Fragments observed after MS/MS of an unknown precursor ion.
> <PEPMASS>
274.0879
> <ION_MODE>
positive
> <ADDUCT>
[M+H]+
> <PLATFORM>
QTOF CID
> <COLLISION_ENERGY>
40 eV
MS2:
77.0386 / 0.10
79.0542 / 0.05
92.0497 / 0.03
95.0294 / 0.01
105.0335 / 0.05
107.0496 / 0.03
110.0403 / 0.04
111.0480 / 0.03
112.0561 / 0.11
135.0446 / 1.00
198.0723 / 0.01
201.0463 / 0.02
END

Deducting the [M+H]+ adduct from the precursor gives 274.0879 - 1.0073 = 273.0806 Da.
Accurate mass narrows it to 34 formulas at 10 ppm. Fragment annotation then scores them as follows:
C15H12FNO3 +1.8 ppm, 99%
C9H13FN5O2P +5.6 ppm, 100%
C8H9F2N7O2 +7.5 ppm, 100%
Although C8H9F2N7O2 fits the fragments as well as C15H12FNO3 does, the formula is C15H12FNO3 (+1.8 ppm, RDBE 10).
Fragment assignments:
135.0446 C8H7O2+, loss of C7H6FNO; methylenedioxybenzyl or methoxybenzoyl
112.0561 C6H7FN+, loss of C9H6O3
111.0480 C6H6FN+, loss of C9H7O3
110.0403 C6H5FN+, loss of C9H8O3
105.0335 C7H5O+, loss of C8H8FNO2
79.0542 C6H7+, loss of C9H6FNO3
77.0386 C6H5+, loss of C9H8FNO3; phenyl
Substructures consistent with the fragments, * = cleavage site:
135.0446 *Cc1ccc2c(c1)OCO2
112.0561 *Nc1ccccc1F
111.0480 *Nc1ccccc1F
110.0403 *Nc1ccccc1F
Thus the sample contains 2-(1,3-dioxaindan-5-yl)-N-(2-fluorophenyl)acetamide (C15H12FNO3), drawn as O=C(Cc1ccc2c(c1)OCO2)Nc1ccccc1F.
